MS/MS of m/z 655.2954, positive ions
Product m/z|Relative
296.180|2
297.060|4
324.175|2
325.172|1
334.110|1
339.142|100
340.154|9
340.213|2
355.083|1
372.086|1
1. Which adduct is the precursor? [2M+Na]+
2. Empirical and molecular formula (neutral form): C16H20N4O3
3. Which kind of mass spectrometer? Bruker timsTOF Pro 2
4. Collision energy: 40 eV
5. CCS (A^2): 241.6
